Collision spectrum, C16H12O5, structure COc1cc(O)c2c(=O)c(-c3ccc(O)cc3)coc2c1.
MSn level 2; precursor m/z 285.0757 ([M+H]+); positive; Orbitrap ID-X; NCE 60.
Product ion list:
large [> 30 %]	91.0538 / 167.0336 / 229.0858 / 242.0572 [C14H10O4+]
medium [5–30 %]	163.0386 [C9H7O3+] / 214.0623 / 224.0468 [C14H8O3+] / 285.0757 [C16H13O5+]
